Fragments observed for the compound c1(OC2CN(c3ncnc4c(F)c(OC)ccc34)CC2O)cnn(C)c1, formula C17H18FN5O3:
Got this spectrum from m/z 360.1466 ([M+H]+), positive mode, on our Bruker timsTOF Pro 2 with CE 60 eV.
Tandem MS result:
strong (>30%): 191.0496 203.0630 [C11H8FN2O+] 204.0687 206.0729 [C10H9FN3O+] 214.0542 219.0932 229.0774 [C13H10FN2O+] 246.1042 [C13H13FN3O+]
medium (5-30%): 136.0436 [C7H5FN2+] 163.0545 164.0395 175.0612 176.0732 178.0540 179.0606 186.0595 188.0602 [C10H7FN3+] 194.0730 [C9H9FN3O+] 216.0577 [C11H7FN3O+] 231.0805
CCS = 186.1
